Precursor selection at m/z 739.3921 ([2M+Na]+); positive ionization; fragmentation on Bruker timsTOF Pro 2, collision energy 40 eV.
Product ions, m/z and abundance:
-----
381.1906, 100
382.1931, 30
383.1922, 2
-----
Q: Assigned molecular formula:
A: C19H26N4O3
